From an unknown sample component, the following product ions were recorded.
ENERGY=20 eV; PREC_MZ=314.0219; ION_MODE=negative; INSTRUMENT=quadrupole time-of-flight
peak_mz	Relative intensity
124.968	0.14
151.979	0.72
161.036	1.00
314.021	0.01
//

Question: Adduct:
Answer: [M-H]-
Question: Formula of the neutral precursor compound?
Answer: C12H8F3N3O2S
Question: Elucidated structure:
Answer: NC(=O)c1ccc(NC(=O)c2scnc2C(F)(F)F)cc1
